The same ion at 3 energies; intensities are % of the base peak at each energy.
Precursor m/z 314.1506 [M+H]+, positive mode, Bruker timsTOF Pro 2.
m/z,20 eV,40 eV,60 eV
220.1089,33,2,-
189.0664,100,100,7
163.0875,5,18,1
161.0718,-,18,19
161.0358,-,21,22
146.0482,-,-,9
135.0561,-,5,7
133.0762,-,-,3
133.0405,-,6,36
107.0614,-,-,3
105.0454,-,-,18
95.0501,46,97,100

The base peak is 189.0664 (C10H9N2O2+) when the collision energy is low and 95.0501 (C6H7O+) when it is high.
formula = C17H19N3O3
smiles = CCn1c(=O)[nH]c2cc(C(=O)N(C)Cc3ccc(C)o3)ccc21
